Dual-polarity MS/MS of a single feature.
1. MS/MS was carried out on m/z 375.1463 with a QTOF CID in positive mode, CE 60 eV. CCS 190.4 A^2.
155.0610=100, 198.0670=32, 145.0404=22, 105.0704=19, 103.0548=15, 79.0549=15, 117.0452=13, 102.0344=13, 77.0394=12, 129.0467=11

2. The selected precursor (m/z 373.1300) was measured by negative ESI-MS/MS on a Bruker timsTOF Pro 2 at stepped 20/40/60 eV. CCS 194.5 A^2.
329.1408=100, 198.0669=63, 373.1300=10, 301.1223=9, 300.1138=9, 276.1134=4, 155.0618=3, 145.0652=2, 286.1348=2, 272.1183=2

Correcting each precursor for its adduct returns 374.1390 from 375.1463 as [M+H]+; 374.1373 from 373.1300 as [M-H]-.
- Which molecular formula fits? C21H18N4O3
- What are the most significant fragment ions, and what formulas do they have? from the [M-H]- precursor, 329.1408 C20H17N4O-, 300.1138 C19H14N3O-
- Structure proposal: CCc1ccc(-c2nn3c(CCC(=O)O)nc4ccccc4c3nc2=O)cc1
